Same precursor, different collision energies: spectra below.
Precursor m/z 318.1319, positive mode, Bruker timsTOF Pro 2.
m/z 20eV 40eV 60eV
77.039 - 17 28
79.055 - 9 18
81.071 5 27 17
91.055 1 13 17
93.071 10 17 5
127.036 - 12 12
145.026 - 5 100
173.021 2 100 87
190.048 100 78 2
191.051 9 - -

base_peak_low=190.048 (C8H7F3NO+); base_peak_high=145.026 (C7H4F3+)
{"adduct": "[M+H]+", "fragments": "190.048 C8H7F3NO+, 173.021 C8H4F3O+, 145.026 C7H4F3+, 81.071 C6H9+", "formula": "C15H18F3NO3", "smiles": "O=C(NC1(CCO)CCOCC1)c1ccc(F)c(C(F)F)c1", "name": "3-(difluoromethyl)-4-fluoro-N-[4-(2-hydroxyethyl)oxan-4-yl]benzamide"}
